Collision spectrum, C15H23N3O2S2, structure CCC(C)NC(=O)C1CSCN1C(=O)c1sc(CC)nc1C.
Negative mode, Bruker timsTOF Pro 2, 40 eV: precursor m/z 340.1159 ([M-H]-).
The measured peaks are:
    70.9966,29 C3H3S-
    116.0536,4 C5H10NS-
    126.0381,16 C6H8NS-
    158.0648,100 C7H12NOS-
    167.0831,64 C8H11N2O2-
    179.0291,3 C8H7N2OS-
    213.0160,5 C8H9N2OS2-
    213.0238,2
Ion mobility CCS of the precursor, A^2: 179.3
